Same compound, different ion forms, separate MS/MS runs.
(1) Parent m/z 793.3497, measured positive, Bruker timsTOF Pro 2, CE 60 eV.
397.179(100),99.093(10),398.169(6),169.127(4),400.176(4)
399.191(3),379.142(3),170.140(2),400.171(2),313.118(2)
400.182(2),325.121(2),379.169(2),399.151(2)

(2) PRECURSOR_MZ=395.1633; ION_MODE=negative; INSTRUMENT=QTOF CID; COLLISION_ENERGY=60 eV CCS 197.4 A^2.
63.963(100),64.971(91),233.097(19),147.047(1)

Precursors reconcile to 396.1712 from 793.3497 as [2M+H]+; 396.1706 from 395.1633 as [M-H]-.
FORMULA: C19H28N2O5S
FRAGMENTS: from the [M-H]- precursor, 64.971 HO2S-; 63.963 O2S-
SMILES: c1cc(C(C)C)c(S(=O)(=O)N2CCN(CC3CCOC3)CC2)cc1C(=O)O
NAME: 3-({4-[(oxolan-3-yl)methyl]piperazin-1-yl}sulfonyl)-4-(propan-2-yl)benzoic acid
